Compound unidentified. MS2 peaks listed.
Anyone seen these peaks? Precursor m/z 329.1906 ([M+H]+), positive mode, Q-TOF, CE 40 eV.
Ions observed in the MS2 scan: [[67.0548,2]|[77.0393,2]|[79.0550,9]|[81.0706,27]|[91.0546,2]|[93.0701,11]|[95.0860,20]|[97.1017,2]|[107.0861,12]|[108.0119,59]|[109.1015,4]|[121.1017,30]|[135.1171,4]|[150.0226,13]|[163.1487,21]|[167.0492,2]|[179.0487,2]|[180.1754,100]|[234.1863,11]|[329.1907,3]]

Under [M+H]+, neutral M equals 329.1906 - 1.0073 = 328.1833 Da.
Accurate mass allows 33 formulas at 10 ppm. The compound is C16H28N2O3S (+3.8 ppm, 4 rings plus double bonds).
The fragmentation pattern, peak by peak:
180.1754 C12H22N+, loss of C4H7NO3S
163.1487 C12H19+, loss of C4H10N2O3S
150.0226 C4H8NO3S+, loss of C12H21N
121.1017 C9H13+, loss of C7H16N2O3S
108.0119 C2H6NO2S+, loss of C14H23NO
95.0860 C7H11+, loss of C9H18N2O3S
81.0706 C6H9+, loss of C10H20N2O3S
Fragment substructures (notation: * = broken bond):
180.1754 *N1CCCC1CC1CC2CCC1C2
163.1487 *CCCC(*)CC1CC2CCC1C2
150.0226 *C(=O)CCNS(C)(=O)=O
121.1017 *C(*)CC1CC2CCC1C2
Structure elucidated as O=S(C)(=O)NCCC(=O)N1CCCC1CC1CC2CCC1C2; its formula is C16H28N2O3S.
